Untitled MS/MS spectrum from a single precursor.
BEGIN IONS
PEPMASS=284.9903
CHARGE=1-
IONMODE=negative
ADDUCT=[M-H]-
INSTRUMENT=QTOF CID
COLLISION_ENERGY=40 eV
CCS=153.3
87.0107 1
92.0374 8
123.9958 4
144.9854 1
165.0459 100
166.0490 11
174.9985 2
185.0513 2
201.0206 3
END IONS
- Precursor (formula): C11H7ClFN2O2S-
- m/z 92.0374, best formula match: C5H4N2-
- Elemental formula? C11H8ClFN2O2S
- What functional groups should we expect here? sulfonamide; benzene ring; pyridine; aryl fluoride; aryl chloride
- Identify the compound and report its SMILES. c1ccc(Cl)c(S(=O)(=O)Nc2ccncc2)c1F
